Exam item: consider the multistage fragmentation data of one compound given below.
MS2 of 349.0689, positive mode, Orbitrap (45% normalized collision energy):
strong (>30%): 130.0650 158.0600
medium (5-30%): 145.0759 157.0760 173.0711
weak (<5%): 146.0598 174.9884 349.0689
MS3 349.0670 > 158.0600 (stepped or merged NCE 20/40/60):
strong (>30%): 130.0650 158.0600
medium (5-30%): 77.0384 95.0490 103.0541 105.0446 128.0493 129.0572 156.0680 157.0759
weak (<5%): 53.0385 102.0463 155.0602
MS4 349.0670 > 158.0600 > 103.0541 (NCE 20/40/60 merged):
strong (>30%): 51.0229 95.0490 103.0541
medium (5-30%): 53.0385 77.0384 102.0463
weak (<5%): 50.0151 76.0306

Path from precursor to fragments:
C16H17N2O3S2+ -(C6H9NO2S2)-> C10H8NO+ -(C2HNO)-> C8H7+
Adduct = [M+H]+
Formula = C16H16N2O3S2
Smiles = CCc1ccc(S(=O)(=O)NCc2cccnc2-c2ccco2)s1
